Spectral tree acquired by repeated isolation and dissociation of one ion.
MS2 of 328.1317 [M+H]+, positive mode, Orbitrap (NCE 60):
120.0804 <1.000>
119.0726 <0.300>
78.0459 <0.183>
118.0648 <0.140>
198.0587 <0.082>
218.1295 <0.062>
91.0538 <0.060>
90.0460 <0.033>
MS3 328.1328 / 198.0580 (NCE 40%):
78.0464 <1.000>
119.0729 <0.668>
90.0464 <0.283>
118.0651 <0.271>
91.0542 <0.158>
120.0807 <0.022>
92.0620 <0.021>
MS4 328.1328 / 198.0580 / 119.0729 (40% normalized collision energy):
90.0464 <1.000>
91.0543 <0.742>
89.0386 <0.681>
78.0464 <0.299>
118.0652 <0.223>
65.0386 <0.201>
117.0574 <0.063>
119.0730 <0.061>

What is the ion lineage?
C14H22N3O4S+, minus C5H10N2O2 gives C9H12NO2S+, minus CH3O2S gives C8H9N+
{"formula": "C14H21N3O4S", "smiles": "CN(c1cccc(CNC(=O)NC2(C)COC2)c1)S(C)(=O)=O"}
